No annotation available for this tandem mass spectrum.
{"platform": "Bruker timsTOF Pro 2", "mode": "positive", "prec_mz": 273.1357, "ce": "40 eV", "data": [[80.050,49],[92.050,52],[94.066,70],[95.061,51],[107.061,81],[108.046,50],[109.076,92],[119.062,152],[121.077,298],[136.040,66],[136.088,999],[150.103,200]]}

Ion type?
[M+H]+
Looking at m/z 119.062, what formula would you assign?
C7H7N2+
Predicted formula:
C14H16N4O2
RDBE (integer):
9
Structure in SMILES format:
n1[nH]cc2c1C(C)CN(C(=O)COc1cccnc1)C2
